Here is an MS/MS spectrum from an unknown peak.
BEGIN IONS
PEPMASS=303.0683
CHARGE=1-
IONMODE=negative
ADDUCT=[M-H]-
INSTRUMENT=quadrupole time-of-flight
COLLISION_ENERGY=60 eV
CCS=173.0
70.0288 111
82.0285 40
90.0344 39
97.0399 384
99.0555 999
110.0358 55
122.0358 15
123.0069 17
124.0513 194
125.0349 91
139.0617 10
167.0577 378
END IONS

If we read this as [M-H]-, the neutral should be 303.0683 + 1.0073 = 304.0756 Da.
63 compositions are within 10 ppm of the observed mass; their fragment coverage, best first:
C9H10F6N4O -1.0 ppm, 100%
C9H11ClF2N8 -2.5 ppm, 100%
C12H12N6O2S +4.4 ppm, 100%
Equally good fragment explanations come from C12H12N6O2S and C9H10F6N4O. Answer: C12H12N6O2S, with +4.4 ppm error and RDBE 10.
Formulas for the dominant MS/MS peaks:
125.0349 C5H5N2O2-, loss of C7H6N4S
124.0513 C5H6N3O-, loss of C7H5N3OS
110.0358 C4H4N3O-, loss of C8H7N3OS
99.0555 C4H7N2O-, loss of C8H4N4OS
97.0399 C4H5N2O-, loss of C8H6N4OS
82.0285 C4H4NO-, loss of C8H7N5OS
70.0288 C3H4NO-, loss of C9H7N5OS
Candidate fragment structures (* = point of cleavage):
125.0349 *C(=O)N1CCNC(=O)C1
99.0555 *N1CCNC(=O)C1
97.0399 *N1CCNC(=O)C1
82.0285 *CCNC(=O)C*
Note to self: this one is c1(NC(=O)N2CCNC(=O)C2)nnc(-c2ccccn2)s1, C12H12N6O2S.
